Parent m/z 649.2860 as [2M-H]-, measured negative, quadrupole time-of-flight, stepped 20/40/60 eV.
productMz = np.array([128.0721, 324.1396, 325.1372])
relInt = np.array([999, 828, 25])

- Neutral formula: C15H23N3O3S
- Ion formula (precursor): C30H45N6O6S2-
- What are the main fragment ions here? 128.0721 C6H10NO2-
- What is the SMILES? CC(C)(C)c1csc(CNC(=O)N2CCC(C(=O)O)CC2)n1
- Library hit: 1-{[(4-tert-butyl-1,3-thiazol-2-yl)methyl]carbamoyl}piperidine-4-carboxylic acid
